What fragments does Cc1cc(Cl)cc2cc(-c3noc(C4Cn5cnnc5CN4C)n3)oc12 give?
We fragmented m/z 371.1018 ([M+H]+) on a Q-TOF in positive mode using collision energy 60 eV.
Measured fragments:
Product m/z | I(rel) | ion
83.049 | 100.0 | 
205.017 | 66.9 | C10H6ClN2O+
96.056 | 47.8 | C4H6N3+
123.067 | 40.8 | C5H7N4+
137.083 | 24.4 | C6H9N4+
142.054 | 22.7 | 
125.016 | 21.4 | C7H6Cl+
109.077 | 21.0 | 
153.011 | 19.7 | C8H6ClO+
219.033 | 19.4 | C11H8ClN2O+
191.014 | 17.0 | 
156.045 | 15.7 | 
150.011 | 13.2 | 
82.066 | 11.8 | 
111.067 | 11.7 | C4H7N4+
70.041 | 9.9 | C2H4N3+
110.072 | 8.8 | C5H8N3+
82.041 | 6.9 | C3H4N3+
109.065 | 6.5 | 
178.006 | 5.3 | 
CCS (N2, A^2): 193.4
